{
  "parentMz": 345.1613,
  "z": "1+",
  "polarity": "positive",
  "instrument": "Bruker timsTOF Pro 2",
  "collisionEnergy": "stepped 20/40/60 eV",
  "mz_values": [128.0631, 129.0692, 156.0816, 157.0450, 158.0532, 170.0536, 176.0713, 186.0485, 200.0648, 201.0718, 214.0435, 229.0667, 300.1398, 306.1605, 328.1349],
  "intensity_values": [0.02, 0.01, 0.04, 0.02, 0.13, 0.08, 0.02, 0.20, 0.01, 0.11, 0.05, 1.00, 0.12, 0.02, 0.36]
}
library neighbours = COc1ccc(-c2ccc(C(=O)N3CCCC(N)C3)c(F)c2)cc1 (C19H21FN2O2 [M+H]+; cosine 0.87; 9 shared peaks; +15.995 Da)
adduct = [M+H]+
neutral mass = 344.1536
candidate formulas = C19H21FN2O3 (+1.2 ppm), C9H22F2N8O2S (-4.1 ppm), C14H27F2O5P (-7.0 ppm), C27H20 (-7.2 ppm); 60 CHNOPSFCl formulas within 10 ppm
formula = C19H21FN2O3
neutral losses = H3N (ammonia) to 328.1349
smiles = COc1ccc(-c2ccc(C(=O)NCC(C)(C)C(N)=O)c(F)c2)cc1
